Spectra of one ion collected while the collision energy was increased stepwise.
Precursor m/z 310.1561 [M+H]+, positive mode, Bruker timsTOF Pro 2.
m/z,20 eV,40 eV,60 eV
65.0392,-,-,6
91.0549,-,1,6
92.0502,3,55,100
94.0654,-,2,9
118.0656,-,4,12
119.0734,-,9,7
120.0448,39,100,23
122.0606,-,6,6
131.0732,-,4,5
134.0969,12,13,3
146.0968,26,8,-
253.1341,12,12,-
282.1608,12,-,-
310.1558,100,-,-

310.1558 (C18H20N3O2+) dominates at low energy and 92.0502 (C6H6N+) at high energy.
- Peak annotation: 282.1608 C17H20N3O+, 253.1341 C16H17N2O+, 146.0968 C10H12N+, 134.0969 C9H12N+, 120.0448 C7H6NO+, 118.0656 C8H8N+, 92.0502 C6H6N+
- Elemental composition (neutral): C18H19N3O2
- What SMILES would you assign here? Cc1ccc(N2CCN(C(=O)c3ccc(C)nc3)CC2=O)cc1
- Which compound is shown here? 1-(4-methylphenyl)-4-(6-methylpyridine-3-carbonyl)piperazin-2-one
